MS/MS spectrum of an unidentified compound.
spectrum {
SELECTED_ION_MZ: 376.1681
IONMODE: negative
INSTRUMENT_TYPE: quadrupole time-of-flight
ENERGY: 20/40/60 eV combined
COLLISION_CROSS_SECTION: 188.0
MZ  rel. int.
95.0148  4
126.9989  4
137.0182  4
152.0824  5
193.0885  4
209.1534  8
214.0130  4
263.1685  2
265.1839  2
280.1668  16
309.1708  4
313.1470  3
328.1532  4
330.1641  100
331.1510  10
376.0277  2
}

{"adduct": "[M+HCOO]-", "neutral_mass": "331.1707", "precursor_ion": "C16H24F2N3O5-", "fragments": "330.1641 C15H22F2N3O3-, 280.1668 C14H22N3O3-, 152.0824 C7H10N3O-", "neutral_losses": "CH2O2 (formic acid from the adduct) to 330.1641", "formula": "C15H23F2N3O3", "rdbe": "5", "groups": "amide, alcohol, pyrazole", "smiles": "Cn1nc(C(=O)NC(C)(CO)C2CCCCC2)cc1OC(F)F", "name": "N-(2-cyclohexyl-1-hydroxypropan-2-yl)-5-(difluoromethoxy)-1-methyl-1H-pyrazole-3-carboxamide"}
